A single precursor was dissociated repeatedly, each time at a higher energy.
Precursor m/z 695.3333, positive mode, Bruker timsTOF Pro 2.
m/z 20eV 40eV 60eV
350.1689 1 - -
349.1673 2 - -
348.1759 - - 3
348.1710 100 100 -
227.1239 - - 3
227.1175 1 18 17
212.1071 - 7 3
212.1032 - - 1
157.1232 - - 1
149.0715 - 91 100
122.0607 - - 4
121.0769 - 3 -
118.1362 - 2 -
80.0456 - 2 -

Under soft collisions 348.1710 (C21H22N3O2+) leads; under hard collisions 149.0715 (C8H9N2O+) leads.
Ion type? [2M+H]+. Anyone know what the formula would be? C21H21N3O2. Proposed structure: COc1ccc2[nH]cc(C3=CCN(C(=O)c4ccc(C)nc4)CC3)c2c1. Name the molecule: 5-methoxy-3-[1-(6-methylpyridine-3-carbonyl)-1,2,3,6-tetrahydropyridin-4-yl]-1H-indole.
